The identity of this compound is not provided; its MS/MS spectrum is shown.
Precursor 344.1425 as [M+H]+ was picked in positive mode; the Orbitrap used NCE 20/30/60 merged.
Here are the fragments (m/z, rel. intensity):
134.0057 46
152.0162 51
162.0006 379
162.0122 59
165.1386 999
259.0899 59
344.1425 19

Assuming [M+H]+, subtracting the adduct gives 344.1425 - 1.0073 = 343.1352 Da for the neutral.
5 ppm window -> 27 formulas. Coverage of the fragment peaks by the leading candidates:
C18H21N3O2S -0.7 ppm, 100%
C12H20F3N3O5 -0.8 ppm, 97%
C11H18FN9OS +3.8 ppm, 100%
C15H22FN3O3S -4.0 ppm, 96%
Coverage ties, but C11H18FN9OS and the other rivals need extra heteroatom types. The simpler C18H21N3O2S is right (-0.7 ppm; RDBE 10).
Going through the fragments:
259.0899 C14H15N2OS+, loss of C4H7NO
165.1386 C10H17N2+, loss of C8H5NO2S
162.0006 C8H4NOS+, loss of C10H18N2O
134.0057 C7H4NS+, loss of C11H18N2O2
Substructure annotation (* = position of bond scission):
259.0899 *CC1CCCCN1C(=O)c1ccc2scnc2c1
162.0006 *C(=O)c1ccc2scnc2c1
134.0057 *c1ccc2scnc2c1
The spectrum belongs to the C18H21N3O2S compound O=C1CCCN1CC1CCCCN1C(=O)c1ccc2scnc2c1.
